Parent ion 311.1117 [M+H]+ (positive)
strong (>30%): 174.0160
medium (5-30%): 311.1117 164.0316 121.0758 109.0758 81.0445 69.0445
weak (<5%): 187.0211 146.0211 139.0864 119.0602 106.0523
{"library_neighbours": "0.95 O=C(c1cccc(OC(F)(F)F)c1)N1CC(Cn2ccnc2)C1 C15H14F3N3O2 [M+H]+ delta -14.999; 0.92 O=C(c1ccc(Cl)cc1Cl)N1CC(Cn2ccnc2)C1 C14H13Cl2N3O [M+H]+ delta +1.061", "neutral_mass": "310.1041", "formula": "C14H13F3N4O", "name": "5-{3-[(1H-imidazol-1-yl)methyl]azetidine-1-carbonyl}-2-(trifluoromethyl)pyridine", "smiles": "O=C(c1ccc(C(F)(F)F)nc1)N1CC(Cn2ccnc2)C1", "instrument": "Orbitrap ID-X", "collision_energy": "45% (normalized)"}
